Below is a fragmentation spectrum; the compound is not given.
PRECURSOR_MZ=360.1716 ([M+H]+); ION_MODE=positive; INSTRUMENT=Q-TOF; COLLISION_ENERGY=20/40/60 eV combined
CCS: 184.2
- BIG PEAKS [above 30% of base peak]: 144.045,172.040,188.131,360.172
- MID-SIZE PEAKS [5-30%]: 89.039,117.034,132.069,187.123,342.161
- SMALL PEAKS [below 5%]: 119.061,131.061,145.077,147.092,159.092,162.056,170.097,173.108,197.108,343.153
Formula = C22H21N3O2
Smiles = O=C(c1cc2ccccc2c(=O)[nH]1)N1CC2CCCCN2c2ccccc21
